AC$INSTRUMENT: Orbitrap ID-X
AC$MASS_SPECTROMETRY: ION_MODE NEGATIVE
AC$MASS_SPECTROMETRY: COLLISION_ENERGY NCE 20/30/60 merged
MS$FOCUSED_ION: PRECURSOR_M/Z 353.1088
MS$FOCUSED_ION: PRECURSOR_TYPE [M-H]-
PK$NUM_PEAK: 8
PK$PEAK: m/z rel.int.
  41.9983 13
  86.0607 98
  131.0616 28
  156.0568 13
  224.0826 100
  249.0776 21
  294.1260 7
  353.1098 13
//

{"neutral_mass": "354.1150", "precursor_ion": "C18H17N4O2S-", "fragments": "41.9983 CNO-", "diagnostic_ions": "41.9983 = cyanate", "formula": "C18H18N4O2S", "rdbe": "12", "groups": "amide, aniline nitrogen, benzene ring, pyridine", "smiles": "Cc1cc(-c2nc3ncccc3o2)ccc1NC(=S)NC(=O)C(C)C"}
